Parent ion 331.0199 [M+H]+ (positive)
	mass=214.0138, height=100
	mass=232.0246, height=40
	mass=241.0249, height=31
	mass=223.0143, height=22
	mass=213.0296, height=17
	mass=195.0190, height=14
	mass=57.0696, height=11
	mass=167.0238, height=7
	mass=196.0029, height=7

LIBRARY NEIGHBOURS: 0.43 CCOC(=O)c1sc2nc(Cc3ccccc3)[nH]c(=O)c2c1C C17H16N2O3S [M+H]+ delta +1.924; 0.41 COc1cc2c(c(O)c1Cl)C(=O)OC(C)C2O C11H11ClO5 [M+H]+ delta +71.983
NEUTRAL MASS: 330.0124
CANDIDATE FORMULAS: C14H6N2O8 (+0.6 ppm), C6H14Cl2F2N4O3S (-1.7 ppm), C15H7F5OS (-3.5 ppm); 62 CHNOPSFCl formulas within 5 ppm
FORMULA: C14H6N2O8
FRAGMENTS: 241.0249 C12H5N2O4+, 223.0143 C12H3N2O3+, 214.0138 C11H4NO4+
NP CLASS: Alkaloids > Nicotinic acid alkaloids > Pyridine alkaloids
SMILES: O=C(O)c1cc(C(=O)O)c2c(n1)C(=O)C(=O)c1cc(C(=O)O)[nH]c1-2
NAME: pyrroloquinoline quinone
REPORTED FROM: Theonella swinhoei
INSTRUMENT: Orbitrap ID-X
COLLISION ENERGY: NCE 60%
